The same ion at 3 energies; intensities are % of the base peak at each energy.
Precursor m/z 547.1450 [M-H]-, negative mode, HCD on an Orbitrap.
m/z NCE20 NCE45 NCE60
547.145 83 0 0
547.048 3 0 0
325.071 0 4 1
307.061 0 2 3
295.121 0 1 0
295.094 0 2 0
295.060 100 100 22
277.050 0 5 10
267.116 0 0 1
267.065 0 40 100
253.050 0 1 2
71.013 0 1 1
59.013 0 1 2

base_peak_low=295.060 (C17H11O5-); base_peak_high=267.065 (C16H11O4-)
Formula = C26H28O13
Class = Isoflavonoids
Smiles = O=c1c(-c2ccc(O)cc2)coc2c(C3OC(COC4OCC(O)C(O)C4O)C(O)C(O)C3O)c(O)ccc12
Name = Puerarin 6''-O-xyloside
Main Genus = Pueraria
